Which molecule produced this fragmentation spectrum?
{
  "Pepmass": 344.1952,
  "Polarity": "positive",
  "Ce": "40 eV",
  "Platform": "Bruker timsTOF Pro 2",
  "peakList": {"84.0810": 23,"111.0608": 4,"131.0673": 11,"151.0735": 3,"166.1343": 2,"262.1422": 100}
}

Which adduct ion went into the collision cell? [M+H]+. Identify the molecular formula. C17H24F3N3O. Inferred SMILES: Cc1cnn(CC2CCCN2C(=O)C2CCCCC2C(F)(F)F)c1.
